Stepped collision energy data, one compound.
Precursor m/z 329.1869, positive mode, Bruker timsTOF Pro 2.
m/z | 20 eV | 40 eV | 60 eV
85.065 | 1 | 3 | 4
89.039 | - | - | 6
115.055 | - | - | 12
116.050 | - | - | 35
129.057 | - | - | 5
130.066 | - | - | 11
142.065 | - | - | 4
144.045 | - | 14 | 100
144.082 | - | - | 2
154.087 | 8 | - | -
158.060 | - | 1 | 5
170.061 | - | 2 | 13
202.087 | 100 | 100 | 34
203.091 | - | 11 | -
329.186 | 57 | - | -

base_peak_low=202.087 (C12H12NO2+); base_peak_high=144.045 (C9H6NO+)
By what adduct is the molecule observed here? [M+H]+. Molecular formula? C19H24N2O3. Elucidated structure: c1ccc2c(C(=O)N3CCOC4CCCC43)cn(CCOC)c2c1.
